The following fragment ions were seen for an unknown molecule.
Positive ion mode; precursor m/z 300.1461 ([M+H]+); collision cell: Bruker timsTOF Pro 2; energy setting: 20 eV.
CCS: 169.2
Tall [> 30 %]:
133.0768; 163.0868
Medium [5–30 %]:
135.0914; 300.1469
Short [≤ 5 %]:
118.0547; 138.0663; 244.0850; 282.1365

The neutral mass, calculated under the [M+H]+ assumption, is 300.1461 - 1.0073 = 299.1388 Da.
How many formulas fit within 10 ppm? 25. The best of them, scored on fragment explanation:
C12H18FN5O3 -1.8 ppm, 100%
C15H17N5O2 +2.0 ppm, 100%
C13H22N3O3P -3.5 ppm, 100%
C14H22ClN3O2 -4.1 ppm, 100%
Peak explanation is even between C15H17N5O2 and C12H18FN5O3. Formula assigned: C15H17N5O2 (+2.0 ppm, RDBE 10).
Explaining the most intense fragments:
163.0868 C9H11N2O+, loss of C6H7N3O
138.0663 C6H8N3O+, loss of C9H10N2O
135.0914 C8H11N2+, loss of C7H7N3O2
133.0768 C8H9N2+, loss of C7H9N3O2
118.0547 C7H6N2+, loss of C8H12N3O2
Fragment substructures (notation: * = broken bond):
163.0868 *C1(c2ncccn2)CCOCC1
138.0663 *NC(=O)c1cnc(C)cn1
All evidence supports C15H17N5O2 with the connectivity O1CCC(NC(=O)c2cnc(C)cn2)(c2ncccn2)CC1.
